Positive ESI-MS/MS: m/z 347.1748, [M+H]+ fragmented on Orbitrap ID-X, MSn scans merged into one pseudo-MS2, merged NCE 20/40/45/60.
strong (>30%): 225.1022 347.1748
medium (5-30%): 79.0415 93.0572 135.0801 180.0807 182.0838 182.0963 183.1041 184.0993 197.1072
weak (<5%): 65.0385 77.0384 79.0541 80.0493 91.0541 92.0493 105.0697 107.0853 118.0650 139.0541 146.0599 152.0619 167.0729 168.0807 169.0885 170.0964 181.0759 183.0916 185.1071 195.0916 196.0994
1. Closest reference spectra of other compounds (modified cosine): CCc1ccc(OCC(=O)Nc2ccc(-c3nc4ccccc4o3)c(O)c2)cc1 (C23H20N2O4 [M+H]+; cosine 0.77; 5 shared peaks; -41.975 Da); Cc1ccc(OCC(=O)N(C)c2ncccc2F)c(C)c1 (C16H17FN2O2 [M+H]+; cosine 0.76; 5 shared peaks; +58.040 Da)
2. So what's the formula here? C22H22N2O2
3. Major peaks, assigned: 225.1022 C14H13N2O+, 197.1072 C13H13N2+, 184.0993 C12H12N2+, 135.0801 C9H11O+, 79.0415 C5H5N+
4. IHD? 13
5. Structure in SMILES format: Cc1ccc(OCC(=O)Nc2ccc(Cc3ccncc3)cc2)cc1C
